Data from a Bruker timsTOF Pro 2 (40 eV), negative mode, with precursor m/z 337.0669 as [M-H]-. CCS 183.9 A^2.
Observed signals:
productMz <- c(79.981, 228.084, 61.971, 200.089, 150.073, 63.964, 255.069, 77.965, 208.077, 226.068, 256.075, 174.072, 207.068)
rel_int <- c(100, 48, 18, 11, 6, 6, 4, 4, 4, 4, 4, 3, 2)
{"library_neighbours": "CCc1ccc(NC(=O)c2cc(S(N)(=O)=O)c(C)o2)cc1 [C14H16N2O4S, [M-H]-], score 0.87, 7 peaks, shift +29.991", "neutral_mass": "338.0737", "formula": "C15H15FN2O4S", "fragments": "228.084 C14H11FNO-; 208.077 C14H10NO-; 200.089 C13H11FN-; 150.073 C9H9FN-; 79.981 H2NO2S-; 77.965 NO2S-; 63.964 O2S-; 61.971 NOS-", "groups": "amide, sulfonamide, benzene ring, furan, aryl fluoride", "smiles": "Cc1oc(S(N)(=O)=O)cc1C(=O)Nc1ccc(C2CC2)c(F)c1"}
